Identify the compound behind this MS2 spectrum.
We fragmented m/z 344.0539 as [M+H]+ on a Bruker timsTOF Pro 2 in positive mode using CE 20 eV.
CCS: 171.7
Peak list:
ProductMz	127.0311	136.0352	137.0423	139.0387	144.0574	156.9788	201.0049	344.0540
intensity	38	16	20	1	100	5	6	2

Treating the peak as [M+H]+ leaves a neutral of 344.0539 - 1.0073 = 343.0466 Da.
The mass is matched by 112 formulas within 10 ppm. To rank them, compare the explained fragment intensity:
C13H6FN7O4 +0.3 ppm, 100%
C9H11F2N3O9 +0.8 ppm, 100%
C13H14FN3O3S2 +1.6 ppm, 100%
Peak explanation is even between C13H14FN3O3S2 and C13H6FN7O4. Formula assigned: C13H14FN3O3S2 (+1.6 ppm, RDBE 8).
Observed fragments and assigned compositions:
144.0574 C5H7FN3O+, loss of C8H8O2S2
137.0423 C8H9S+, loss of C5H6FN3O3S
127.0311 C5H4FN2O+, loss of C8H11NO2S2
Substructure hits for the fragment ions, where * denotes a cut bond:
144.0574 *NC(=O)c1n[nH]c(C)c1F
127.0311 *C(=O)c1n[nH]c(C)c1F
These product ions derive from Cc1[nH]nc(C(=O)NC2CC(C)S(=O)(=O)c3sccc32)c1F, molecular formula C13H14FN3O3S2.
